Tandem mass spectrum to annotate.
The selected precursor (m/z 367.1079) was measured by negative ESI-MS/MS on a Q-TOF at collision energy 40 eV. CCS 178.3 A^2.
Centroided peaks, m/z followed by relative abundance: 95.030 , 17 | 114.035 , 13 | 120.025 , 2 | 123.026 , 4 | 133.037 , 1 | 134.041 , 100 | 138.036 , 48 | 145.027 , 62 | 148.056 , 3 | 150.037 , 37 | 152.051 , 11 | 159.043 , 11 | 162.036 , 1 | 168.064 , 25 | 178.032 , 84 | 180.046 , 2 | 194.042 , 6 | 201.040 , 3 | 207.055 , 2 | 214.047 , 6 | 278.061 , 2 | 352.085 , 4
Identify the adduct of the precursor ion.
[M-H]-
Formula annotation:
C18H16F4N2O2
Structural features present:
amide; benzene ring; trifluoromethyl; aryl fluoride
Elucidated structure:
Fc1ccc(C(=O)NCC(=O)N(C)Cc2ccc(C(F)(F)F)cc2)cc1
